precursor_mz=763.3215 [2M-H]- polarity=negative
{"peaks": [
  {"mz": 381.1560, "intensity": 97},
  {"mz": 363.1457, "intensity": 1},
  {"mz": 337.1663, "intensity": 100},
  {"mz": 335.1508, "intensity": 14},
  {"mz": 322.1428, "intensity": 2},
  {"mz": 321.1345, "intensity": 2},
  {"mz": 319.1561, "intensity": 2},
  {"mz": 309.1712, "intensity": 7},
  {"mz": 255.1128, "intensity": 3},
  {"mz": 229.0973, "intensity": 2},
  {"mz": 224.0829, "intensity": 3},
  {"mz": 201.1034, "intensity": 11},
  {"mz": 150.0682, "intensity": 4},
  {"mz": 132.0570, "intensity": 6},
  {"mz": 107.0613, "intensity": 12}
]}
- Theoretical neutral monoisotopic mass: 382.1641
- What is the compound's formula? C20H22N4O4
- Propose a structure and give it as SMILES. Cc1ncc(C(=O)Nc2cccc(C(=O)N3CCCCC3C(=O)O)c2)c(C)n1
- Instrument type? Bruker timsTOF Pro 2
- Collision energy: 60 eV
- Collision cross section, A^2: 261.0
